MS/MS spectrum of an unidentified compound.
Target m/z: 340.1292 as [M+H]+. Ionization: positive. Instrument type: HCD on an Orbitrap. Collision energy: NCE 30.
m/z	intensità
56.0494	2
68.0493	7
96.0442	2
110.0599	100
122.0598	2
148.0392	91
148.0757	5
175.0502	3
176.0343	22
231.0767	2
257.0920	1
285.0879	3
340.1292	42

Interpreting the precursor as [M+H]+ gives M = 340.1292 - 1.0073, i.e. 339.1219 Da.
Neutral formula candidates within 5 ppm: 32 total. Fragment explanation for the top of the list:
C18H17N3O4 +0.1 ppm, 99%
C13H18ClN7O2 +2.6 ppm, 99%
C12H18N7O3P +3.1 ppm, 99%
C15H18FN3O5 -3.3 ppm, 99%
Tie-break: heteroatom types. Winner C18H17N3O4 (+0.1 ppm, RDBE 12); runner-up C13H18ClN7O2 needs more element kinds.
Product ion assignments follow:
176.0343 C9H6NO3+, loss of C9H12N2O
148.0757 C9H10NO+, loss of C9H8N2O3
148.0392 C8H6NO2+, loss of C10H12N2O2
110.0599 C6H8NO+, loss of C12H10N2O3
68.0493 C4H6N+, loss of C14H12N2O4
Structure: Cc1cc(OC2CN(C(=O)Cn3c(=O)oc4ccccc43)C2)ccn1 (C18H17N3O4).
